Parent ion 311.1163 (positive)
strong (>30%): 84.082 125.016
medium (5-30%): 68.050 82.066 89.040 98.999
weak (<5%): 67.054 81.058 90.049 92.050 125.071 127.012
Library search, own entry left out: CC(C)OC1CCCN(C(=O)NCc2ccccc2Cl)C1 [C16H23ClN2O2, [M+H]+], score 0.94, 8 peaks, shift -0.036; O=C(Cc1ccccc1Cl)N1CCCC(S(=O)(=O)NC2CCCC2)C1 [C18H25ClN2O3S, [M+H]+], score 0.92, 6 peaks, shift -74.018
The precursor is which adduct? [M+H]+
Neutral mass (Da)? 310.1084
Molecular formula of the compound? C15H19ClN2O3
Peak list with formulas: 125.016 C7H6Cl+; 89.040 C7H5+; 84.082 C5H10N+; 82.066 C5H8N+; 68.050 C4H6N+
Do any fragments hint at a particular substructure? 125.016 = chlorobenzyl
Identified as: 2-({1-[2-(3-chlorophenyl)acetyl]-3-methylpyrrolidin-3-yl}amino)acetic acid
In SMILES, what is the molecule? c1cc(Cl)cc(CC(=O)N2CCC(C)(NCC(=O)O)C2)c1
Instrument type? Bruker timsTOF Pro 2
CE: 60 eV
Collision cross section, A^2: 169.2
